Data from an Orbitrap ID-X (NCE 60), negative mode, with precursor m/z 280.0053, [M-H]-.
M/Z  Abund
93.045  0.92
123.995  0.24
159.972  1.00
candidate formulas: C15H4FNO4 (+0.5 ppm), C12H9Cl2N3O (+1.1 ppm), C7H8FN3O6S (+2.8 ppm), C10H8ClN5OS (-4.4 ppm); 23 CHNOPSFCl formulas within 5 ppm
formula: C12H9Cl2N3O
precursor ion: C12H8Cl2N3O-
fragments: 159.972 C6H4Cl2N-; 123.995 C6H3ClN-; 93.045 C5H5N2-
rdbe: 9
smiles: O=C(Nc1cccnc1)Nc1cc(Cl)ccc1Cl
